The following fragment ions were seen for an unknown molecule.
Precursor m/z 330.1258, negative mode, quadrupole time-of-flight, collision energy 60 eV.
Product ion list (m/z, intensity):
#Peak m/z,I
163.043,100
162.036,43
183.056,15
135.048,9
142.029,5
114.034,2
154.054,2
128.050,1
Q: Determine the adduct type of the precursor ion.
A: [M-H]-
Q: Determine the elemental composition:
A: C17H18FN3O3
Q: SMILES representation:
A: C1CCC(c2nnc(COc3ccc4[nH]c(C)cc4c3F)o2)CO1
